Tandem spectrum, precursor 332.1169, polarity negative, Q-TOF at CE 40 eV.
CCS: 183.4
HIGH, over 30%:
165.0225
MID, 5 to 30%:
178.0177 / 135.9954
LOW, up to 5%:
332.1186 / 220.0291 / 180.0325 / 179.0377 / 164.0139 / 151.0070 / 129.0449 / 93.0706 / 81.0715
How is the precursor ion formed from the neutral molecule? [M-H]-. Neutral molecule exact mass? 333.1244. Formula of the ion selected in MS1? C17H19ClN3O2-. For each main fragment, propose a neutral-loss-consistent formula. 178.0177 C8H5ClN3-; 165.0225 C8H6ClN2-; 135.9954 C7H3ClN-; 129.0449 C8H5N2-. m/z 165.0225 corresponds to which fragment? C8H6ClN2-. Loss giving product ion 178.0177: C9H14O2. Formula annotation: C17H20ClN3O2. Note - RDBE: 9. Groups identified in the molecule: amide, benzene ring, imidazole, aryl chloride. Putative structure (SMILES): Cn1c(CNC(=O)C2CC23CCOCC3)nc2cc(Cl)ccc21.
